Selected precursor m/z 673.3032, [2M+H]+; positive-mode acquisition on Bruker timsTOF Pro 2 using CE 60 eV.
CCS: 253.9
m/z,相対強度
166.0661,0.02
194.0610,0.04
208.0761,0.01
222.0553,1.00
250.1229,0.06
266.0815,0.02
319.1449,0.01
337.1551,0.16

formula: C20H20N2O3
smiles: CC1(C)CN(C(=O)c2ccc3noc(-c4ccccc4)c3c2)CCO1
name: 5-(2,2-dimethylmorpholine-4-carbonyl)-3-phenyl-2,1-benzoxazole
